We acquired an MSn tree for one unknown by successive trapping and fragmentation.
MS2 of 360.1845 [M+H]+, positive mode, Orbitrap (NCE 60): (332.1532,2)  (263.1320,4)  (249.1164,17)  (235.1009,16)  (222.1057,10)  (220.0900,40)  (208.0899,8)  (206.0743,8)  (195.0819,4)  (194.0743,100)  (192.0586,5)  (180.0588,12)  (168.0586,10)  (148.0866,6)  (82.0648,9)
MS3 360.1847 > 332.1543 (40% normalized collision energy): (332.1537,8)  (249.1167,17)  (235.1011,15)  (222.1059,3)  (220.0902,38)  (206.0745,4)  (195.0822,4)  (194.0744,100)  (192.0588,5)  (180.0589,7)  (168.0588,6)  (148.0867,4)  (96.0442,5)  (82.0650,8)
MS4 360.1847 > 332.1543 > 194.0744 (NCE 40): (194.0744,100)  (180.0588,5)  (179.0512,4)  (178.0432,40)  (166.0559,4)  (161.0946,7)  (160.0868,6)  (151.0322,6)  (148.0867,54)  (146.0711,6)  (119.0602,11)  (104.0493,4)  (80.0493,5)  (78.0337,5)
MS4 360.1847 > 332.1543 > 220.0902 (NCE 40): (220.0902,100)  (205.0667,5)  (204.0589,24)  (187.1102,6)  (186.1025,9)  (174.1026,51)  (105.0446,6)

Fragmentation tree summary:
C18H26N5OS+ -(C2H4)-> C16H22N5OS+ -(C7H10N2O)-> C9H12N3S+
C18H26N5OS+ -(C2H4)-> C16H22N5OS+ -(C5H8N2O)-> C11H14N3S+
{"formula": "C18H25N5OS", "smiles": "CSc1nc(C2CCC2)cc(N2CCN(Cc3cc(C)on3)CC2)n1"}
